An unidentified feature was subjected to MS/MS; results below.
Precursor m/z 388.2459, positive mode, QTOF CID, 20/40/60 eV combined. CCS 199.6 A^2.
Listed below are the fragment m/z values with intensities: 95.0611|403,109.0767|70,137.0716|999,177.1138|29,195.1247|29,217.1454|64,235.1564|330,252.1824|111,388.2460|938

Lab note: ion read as [M+H]+, so M = 388.2459 - 1.0073 = 387.2386 Da.
Taking C19H29N7O2 from the 39 candidates at 10 ppm (+0.9 ppm error, RDBE 9).
Fragment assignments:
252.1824 C12H22N5O+, loss of C7H8N2O
235.1564 C12H19N4O+, loss of C7H11N3O
137.0716 C7H9N2O+, loss of C12H21N5O
109.0767 C6H9N2+, loss of C13H21N5O2
95.0611 C5H7N2+, loss of C14H23N5O2
Likely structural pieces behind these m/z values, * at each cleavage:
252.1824 *NCC1CC(O)CN1c1cc(N(C)CC)ncn1
235.1564 *CC1CC(O)CN1c1cc(N(C)CC)ncn1
137.0716 *C(=O)CCc1nccn1C
109.0767 *CCc1nccn1C
Candidate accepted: CCN(C)c1cc(N2CC(O)CC2CNC(=O)CCc2nccn2C)ncn1, C19H29N7O2.
